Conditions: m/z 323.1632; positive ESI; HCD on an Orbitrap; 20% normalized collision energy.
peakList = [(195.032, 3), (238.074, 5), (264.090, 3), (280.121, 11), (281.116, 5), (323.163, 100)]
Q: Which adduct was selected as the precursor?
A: [M+H]+
Q: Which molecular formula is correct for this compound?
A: C16H23ClN4O
Q: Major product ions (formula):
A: 281.116 C13H18ClN4O+, 280.121 C14H19ClN3O+, 238.074 C11H13ClN3O+, 195.032 C9H8ClN2O+
Q: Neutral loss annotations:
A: C3H6 (propene) to 281.116
Q: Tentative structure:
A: CC(C)N1CCN(C(=O)c2cc(NC3CC3)ncc2Cl)CC1
